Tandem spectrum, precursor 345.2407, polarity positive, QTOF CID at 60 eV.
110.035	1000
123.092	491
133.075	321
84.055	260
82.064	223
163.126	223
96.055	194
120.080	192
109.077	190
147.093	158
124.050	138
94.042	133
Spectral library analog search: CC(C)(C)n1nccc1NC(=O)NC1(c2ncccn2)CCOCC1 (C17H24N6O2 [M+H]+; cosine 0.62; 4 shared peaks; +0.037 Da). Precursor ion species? [M+H]+. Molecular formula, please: C18H28N6O. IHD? 8. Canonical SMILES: C1CC(c2c(C)nn(C)c2C)N(CC(=O)Nc2ccnn2C(C)C)C1.
